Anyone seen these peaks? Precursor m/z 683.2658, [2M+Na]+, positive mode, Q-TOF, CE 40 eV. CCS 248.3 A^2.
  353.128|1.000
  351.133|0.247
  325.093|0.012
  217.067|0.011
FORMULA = C18H19FN2O3
RDBE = 10
